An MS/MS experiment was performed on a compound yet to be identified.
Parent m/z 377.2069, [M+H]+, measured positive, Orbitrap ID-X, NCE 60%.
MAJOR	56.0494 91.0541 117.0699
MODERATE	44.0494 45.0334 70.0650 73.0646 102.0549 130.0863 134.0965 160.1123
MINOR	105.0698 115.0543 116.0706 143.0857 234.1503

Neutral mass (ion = [M+H]+): 377.2069 - 1.0073 = 376.1996 Da.
Even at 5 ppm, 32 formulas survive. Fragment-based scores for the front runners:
C20H28N2O5 -0.5 ppm, 99%
C14H29N6O4P +2.2 ppm, 98%
C13H28N8O3S -2.4 ppm, 98%
C13H25FN8O4 +3.6 ppm, 99%
Tied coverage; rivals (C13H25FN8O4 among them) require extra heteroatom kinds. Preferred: C20H28N2O5, -0.5 ppm, RDBE 8.
Explained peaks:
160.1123 C11H14N+, loss of C9H15NO5
130.0863 C6H12NO2+, loss of C14H17NO3
117.0699 C9H9+, loss of C11H20N2O5
91.0541 C7H7+, loss of C13H22N2O5; benzyl/tropylium
56.0494 C3H6N+, loss of C17H23NO5
What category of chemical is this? Carboxylic acids and derivatives / Amino acids, peptides, and analogues
Best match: enalapril (C20H28N2O5), SMILES CCOC(=O)C(CCc1ccccc1)NC(C)C(=O)N1CCCC1C(=O)O
Mirror-image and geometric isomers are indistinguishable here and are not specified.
